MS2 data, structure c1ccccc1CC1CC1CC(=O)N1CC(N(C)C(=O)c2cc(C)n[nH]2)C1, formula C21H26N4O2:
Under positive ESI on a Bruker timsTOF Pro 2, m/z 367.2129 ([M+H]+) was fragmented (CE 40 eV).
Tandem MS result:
{"mass": [70.065,87.092,91.054,109.040,113.071,117.070,122.072,129.070,131.086,135.056,140.082,145.102,164.083,178.098,195.125,196.109,221.104], "intensity": [14,4,60,100,6,6,11,5,23,24,16,10,13,28,29,30,7], "assignment": ["C4H8N+","C4H11N2+","C7H7+","C5H5N2O+","C5H9N2O+","C9H9+","C6H8N3+","C10H9+","C10H11+","C7H7N2O+","C6H10N3O+","C11H13+","C8H10N3O+","C9H12N3O+","C9H15N4O+","","C10H13N4O2+"]}
CCS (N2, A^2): 186.4
